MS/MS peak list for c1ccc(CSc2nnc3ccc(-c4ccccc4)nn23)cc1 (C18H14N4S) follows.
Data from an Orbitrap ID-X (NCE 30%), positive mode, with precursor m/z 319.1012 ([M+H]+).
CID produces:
BEGIN PEAKS
• 91.0540 / 100
• 180.9841 / 12
• 228.0465 / 6
• 319.1011 / 24
END PEAKS
